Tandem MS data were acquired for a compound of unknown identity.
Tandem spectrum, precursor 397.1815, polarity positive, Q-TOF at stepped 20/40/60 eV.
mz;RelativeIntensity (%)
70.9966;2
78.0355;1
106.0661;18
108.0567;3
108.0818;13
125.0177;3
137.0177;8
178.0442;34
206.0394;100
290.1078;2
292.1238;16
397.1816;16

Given [M+H]+, one obtains M = 397.1815 - 1.0073 = 396.1742 Da.
Filtering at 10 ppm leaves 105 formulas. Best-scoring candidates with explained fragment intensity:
C17H25FN6O2S -0.4 ppm, 100%
C11H24F4N6O5 -0.5 ppm, 100%
C15H19F3N10 -1.0 ppm, 100%
C20H24N6OS +2.5 ppm, 100%
The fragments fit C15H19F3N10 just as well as C20H24N6OS, but the true formula is C20H24N6OS (+2.5 ppm, RDBE 12).
Product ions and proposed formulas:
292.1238 C13H18N5OS+, loss of C7H7N
206.0394 C9H8N3OS+, loss of C11H17N3
178.0442 C8H8N3S+, loss of C12H17N3O
137.0177 C6H5N2S+, loss of C14H20N4O
108.0818 C7H10N+, loss of C13H15N5OS
106.0661 C7H8N+, loss of C13H17N5OS
Substructures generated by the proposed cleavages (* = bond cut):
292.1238 *N1CCN(C(=O)c2sc(-c3cnn(C)c3)nc2C)CC1
206.0394 *C(=O)c1sc(-c2cnn(C)c2)nc1C
178.0442 *c1sc(-c2cnn(C)c2)nc1C
108.0818 *C(C)c1cccnc1
It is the C20H24N6OS compound drawn as Cc1nc(-c2cnn(C)c2)sc1C(=O)N1CCN(C(C)c2cccnc2)CC1.
